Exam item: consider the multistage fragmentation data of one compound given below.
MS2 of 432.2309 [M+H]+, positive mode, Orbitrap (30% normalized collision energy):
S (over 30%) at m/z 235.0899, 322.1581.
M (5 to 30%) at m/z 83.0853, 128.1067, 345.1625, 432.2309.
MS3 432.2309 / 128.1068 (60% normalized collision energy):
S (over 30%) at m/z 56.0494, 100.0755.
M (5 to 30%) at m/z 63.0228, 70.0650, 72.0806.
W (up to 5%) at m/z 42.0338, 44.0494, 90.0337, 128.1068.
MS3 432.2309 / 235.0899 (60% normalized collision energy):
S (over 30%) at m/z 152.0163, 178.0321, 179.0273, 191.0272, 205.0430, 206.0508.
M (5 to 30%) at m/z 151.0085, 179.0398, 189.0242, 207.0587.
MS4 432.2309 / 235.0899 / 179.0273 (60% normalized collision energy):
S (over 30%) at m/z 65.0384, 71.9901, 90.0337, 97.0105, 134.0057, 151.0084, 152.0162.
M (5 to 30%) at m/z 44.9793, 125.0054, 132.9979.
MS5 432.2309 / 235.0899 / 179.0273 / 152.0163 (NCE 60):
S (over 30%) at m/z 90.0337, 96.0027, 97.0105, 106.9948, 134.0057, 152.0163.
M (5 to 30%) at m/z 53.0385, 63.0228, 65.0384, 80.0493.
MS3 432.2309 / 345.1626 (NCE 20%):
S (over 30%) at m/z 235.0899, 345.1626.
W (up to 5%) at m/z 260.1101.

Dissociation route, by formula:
C23H34N3O3S+, minus C16H20N2O2S gives C7H14NO+
C23H34N3O3S+, minus C11H19NO2 gives C12H15N2OS+, minus C4H8 gives C8H7N2OS+, minus CHN gives C7H6NOS+
C23H34N3O3S+, minus C4H9NO gives C19H25N2O2S+
{"formula": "C23H33N3O3S", "smiles": "CCOc1cccc2sc(N(CCCN3CCOCC3)C(=O)C3CCCCC3)nc12"}
